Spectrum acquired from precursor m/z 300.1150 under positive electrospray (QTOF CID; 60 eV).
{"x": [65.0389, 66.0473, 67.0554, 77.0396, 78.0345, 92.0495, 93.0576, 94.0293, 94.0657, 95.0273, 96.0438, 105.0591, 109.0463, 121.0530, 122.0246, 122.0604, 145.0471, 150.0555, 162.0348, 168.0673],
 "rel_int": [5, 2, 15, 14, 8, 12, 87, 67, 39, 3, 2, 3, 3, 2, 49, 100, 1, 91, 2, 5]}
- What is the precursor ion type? [M+H]+
- Which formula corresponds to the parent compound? C16H14FN3O2
- Structural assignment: Cc1cc(-c2noc(-c3coc(C4CCC4)n3)n2)ccc1F
